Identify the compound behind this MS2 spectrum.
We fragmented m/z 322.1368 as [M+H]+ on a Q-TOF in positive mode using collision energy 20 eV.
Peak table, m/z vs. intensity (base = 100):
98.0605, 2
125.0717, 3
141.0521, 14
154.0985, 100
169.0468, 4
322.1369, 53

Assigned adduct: [M+H]+. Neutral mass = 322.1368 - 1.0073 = 321.1295 Da.
Accurate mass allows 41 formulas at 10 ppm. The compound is C16H17F2N3O2 (+2.0 ppm, 9 rings plus double bonds).
Assign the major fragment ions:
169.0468 C9H7F2O+, loss of C7H11N3O
141.0521 C8H7F2+, loss of C8H11N3O2
Answer: 3-(2,5-difluorophenyl)-1-[3-(3-methyl-1,2,4-oxadiazol-5-yl)pyrrolidin-1-yl]propan-1-one; C16H17F2N3O2; C(CC(=O)N1CCC(c2nc(C)no2)C1)c1cc(F)ccc1F
